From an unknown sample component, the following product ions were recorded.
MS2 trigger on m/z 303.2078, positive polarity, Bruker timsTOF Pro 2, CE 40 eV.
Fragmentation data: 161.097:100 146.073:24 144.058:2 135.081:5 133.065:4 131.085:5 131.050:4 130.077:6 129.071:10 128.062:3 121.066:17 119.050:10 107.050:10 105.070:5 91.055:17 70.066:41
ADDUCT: [M+H]+
FORMULA: C18H26N2O2
GROUPS: methoxy; urea; benzene ring; pyrrolidine
SMILES: COc1ccc(C2CCCN2C(=O)NC2CCCCC2)cc1
